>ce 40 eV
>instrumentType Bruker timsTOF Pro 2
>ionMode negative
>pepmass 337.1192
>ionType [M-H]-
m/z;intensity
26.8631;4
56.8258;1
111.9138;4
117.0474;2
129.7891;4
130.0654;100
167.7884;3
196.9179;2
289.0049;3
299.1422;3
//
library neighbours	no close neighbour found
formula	C19H18N2O4
precursor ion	C19H17N2O4-
rdbe	12
groups	carboxylic acid; amide; lactam; benzene ring
name	3-{[(1-methyl-2-oxo-1,2,3,4-tetrahydroquinolin-4-yl)formamido]methyl}benzoic acid
smiles	CN1C(=O)CC(C(=O)NCc2cccc(C(=O)O)c2)c2ccccc21
